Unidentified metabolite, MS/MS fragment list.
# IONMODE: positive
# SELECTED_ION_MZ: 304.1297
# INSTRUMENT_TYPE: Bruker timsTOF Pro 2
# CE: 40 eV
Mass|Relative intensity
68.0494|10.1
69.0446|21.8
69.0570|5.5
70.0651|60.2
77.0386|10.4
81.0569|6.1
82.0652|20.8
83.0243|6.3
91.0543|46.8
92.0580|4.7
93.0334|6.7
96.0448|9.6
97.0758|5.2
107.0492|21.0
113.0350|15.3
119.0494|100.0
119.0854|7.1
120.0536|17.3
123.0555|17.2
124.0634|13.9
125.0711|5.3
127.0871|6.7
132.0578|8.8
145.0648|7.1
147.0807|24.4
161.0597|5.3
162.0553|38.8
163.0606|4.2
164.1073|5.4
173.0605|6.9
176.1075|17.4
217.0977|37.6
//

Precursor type [M+H]+; M(neutral) = 304.1297 - 1.0073 = 303.1224 Da.
37 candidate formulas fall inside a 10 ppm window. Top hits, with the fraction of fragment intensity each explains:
C15H17N3O4 +1.7 ppm, 100%
C9H18N7O3P +5.1 ppm, 100%
C13H14FN7O -6.5 ppm, 93%
C13H16F3N3O2 +9.8 ppm, 89%
Rather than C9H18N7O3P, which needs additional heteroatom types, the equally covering C15H17N3O4 is selected (+1.7 ppm, RDBE 9).
With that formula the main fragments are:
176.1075 C11H14NO+, loss of C4H4N2O3
162.0553 C9H8NO2+, loss of C6H10N2O2
147.0807 C10H11O+, loss of C5H7N3O3
119.0494 C8H7O+, loss of C7H11N3O3
107.0492 C7H7O+, loss of C8H11N3O3
91.0543 C7H7+, loss of C8H11N3O4
82.0652 C5H8N+, loss of C10H10N2O4
70.0651 C4H8N+, loss of C11H10N2O4; pyrrolinium (proline/pyrrolidine immonium)
69.0446 C3H5N2+, loss of C12H13NO4
Everything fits c1ccccc1OC1CCN(C(=O)Cn2nc(C)oc2=O)C1, a C15H17N3O4 molecule.
